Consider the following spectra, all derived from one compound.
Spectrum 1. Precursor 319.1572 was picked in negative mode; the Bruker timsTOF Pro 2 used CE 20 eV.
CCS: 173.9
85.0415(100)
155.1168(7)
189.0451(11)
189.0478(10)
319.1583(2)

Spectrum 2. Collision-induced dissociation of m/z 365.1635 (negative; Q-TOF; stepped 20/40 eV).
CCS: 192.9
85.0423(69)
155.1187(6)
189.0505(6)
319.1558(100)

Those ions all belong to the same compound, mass 320.1645 from 319.1572 as [M-H]-; 320.1653 from 365.1635 as [M+HCOO]-.
Neutral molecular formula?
C16H21FN4O2
Annotate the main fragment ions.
from the [M-H]- precursor, 189.0478 C10H6FN2O-; 85.0415 C3H5N2O-
Proposed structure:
CC(NC(=O)NC(C)C(C)C)c1nc(-c2ccc(F)cc2)no1
